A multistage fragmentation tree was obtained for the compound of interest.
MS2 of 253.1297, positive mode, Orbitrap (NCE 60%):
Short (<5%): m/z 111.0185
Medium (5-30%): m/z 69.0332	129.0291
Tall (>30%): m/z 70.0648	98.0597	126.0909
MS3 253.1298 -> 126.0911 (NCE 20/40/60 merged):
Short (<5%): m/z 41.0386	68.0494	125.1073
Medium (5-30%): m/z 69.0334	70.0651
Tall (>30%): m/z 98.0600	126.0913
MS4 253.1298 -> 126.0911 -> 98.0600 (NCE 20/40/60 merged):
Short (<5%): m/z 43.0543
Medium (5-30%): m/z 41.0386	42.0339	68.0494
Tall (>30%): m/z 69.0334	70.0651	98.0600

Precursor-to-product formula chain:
C11H17N4O3+ -(C4H5N3O2)-> C7H12NO+ -(C2H4)-> C5H8NO+
1. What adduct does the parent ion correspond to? [M+H]+
2. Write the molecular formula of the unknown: C11H16N4O3
3. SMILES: O=C1CC(C(=O)NCCCN2CCCC2=O)=NN1
